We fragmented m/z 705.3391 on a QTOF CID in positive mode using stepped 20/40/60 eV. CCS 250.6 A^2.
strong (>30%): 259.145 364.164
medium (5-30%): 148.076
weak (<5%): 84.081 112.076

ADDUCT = [2M+Na]+
FORMULA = C19H23N3O3
FRAGMENTS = 364.164 C19H23N3NaO3+, 259.145 C15H19N2O2+, 148.076 C9H10NO+, 84.081 C5H10N+
SMILES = Cc1cc(CN2CC(C(=O)N3CCCCC3)Oc3ccccc32)no1
